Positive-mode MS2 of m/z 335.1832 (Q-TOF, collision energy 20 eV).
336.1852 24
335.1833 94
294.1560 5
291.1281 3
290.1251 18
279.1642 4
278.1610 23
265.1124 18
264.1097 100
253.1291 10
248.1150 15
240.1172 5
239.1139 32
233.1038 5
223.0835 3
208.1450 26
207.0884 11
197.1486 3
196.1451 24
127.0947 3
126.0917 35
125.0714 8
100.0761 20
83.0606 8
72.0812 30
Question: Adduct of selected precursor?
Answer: [M+H]+
Question: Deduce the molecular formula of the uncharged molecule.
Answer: C15H22N6O3
Question: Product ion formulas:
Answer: 264.1097 C11H14N5O3+; 239.1139 C10H15N4O3+; 208.1450 C11H18N3O+; 126.0917 C7H12NO+; 72.0812 C4H10N+
Question: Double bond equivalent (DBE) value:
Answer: 8
Question: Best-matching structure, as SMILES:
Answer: CCN1CCOC(CNC(=O)c2nonc2C)C1c1ccnn1C
